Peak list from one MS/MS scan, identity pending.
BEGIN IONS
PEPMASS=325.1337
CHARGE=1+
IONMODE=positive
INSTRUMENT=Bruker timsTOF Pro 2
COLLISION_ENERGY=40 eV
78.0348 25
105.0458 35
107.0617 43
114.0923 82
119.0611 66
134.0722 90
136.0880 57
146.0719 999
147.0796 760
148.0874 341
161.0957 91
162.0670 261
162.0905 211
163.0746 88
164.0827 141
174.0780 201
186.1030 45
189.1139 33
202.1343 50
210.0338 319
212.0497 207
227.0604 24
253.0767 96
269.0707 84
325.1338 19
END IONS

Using [M+H]+, the arithmetic 325.1337 - 1.0073 gives 324.1264 Da for M.
Formula: C14H20N4O3S, +2.5 ppm, RDBE 7 (one of 49 candidates at 10 ppm).
What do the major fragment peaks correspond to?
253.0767 C10H13N4O2S+, loss of C4H8O
212.0497 C8H10N3O2S+, loss of C6H11NO
210.0338 C8H8N3O2S+, loss of C6H13NO
148.0874 C8H10N3+, loss of C6H11NO3S
146.0719 C8H8N3+, loss of C6H13NO3S
Here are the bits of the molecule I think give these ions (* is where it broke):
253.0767 *CCN(*)S(=O)(=O)c1cnc2c(c1)c(C)nn2C
212.0497 *S(=O)(=O)c1cnc2c(c1)c(C)nn2C
210.0338 *S(=O)(=O)c1cnc2c(c1)c(C)nn2C
148.0874 *c1cnc2c(c1)c(C)nn2C
What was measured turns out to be Cc1nn(C)c2ncc(S(=O)(=O)N3CCOCC3(C)C)cc12, i.e. C14H20N4O3S.
